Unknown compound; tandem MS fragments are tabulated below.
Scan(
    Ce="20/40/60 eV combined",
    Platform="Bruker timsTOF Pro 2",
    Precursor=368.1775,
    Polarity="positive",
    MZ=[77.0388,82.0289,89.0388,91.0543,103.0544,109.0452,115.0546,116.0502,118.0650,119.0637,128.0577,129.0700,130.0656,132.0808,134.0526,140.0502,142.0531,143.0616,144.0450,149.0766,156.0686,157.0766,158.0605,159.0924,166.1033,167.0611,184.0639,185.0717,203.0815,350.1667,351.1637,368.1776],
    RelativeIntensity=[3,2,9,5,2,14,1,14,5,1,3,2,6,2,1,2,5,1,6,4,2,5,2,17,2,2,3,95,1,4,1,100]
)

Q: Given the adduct [M+H]+, what is the neutral mass? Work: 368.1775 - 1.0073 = 367.1702 Da.
Q: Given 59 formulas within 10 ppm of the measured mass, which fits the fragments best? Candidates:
C12H24F2N7O2P +1.4 ppm, 91%
C18H23F2N3O3 -1.4 ppm, 98%
C21H22FN3O2 +1.7 ppm, 99%
C16H23ClFN7 +4.0 ppm, 94%
C14H19F2N9O +5.9 ppm, 99%
Fragments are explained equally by C21H22FN3O2 and C14H19F2N9O; identified formula C21H22FN3O2 (+1.7 ppm, RDBE 12).
Peak-by-peak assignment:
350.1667 C21H21FN3O+, loss of water (H2O)
149.0766 C10H10F+, loss of C11H13N3O2
142.0531 C9H6N2+, loss of C12H17FNO2
130.0656 C9H8N+, loss of C12H15FN2O2
109.0452 C7H6F+, loss of C14H17N3O2; fluorobenzyl
91.0543 C7H7+, loss of C14H16FN3O2; benzyl/tropylium
89.0388 C7H5+, loss of C14H18FN3O2
77.0388 C6H5+, loss of C15H18FN3O2; phenyl
Fragment-to-structure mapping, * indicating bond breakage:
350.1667 *CC(CNC(=O)c1cc(C)n(-c2ccccc2)n1)Cc1ccccc1F
149.0766 *CC(C*)Cc1ccccc1F
142.0531 *c1cc(*)n(-c2ccccc2)n1
109.0452 *Cc1ccccc1F
We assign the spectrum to N-{2-[(2-fluorophenyl)methyl]-3-hydroxypropyl}-5-methyl-1-phenyl-1H-pyrazole-3-carboxamide, formula C21H22FN3O2, SMILES n1c(C(=O)NCC(CO)Cc2ccccc2F)cc(C)n1-c1ccccc1.
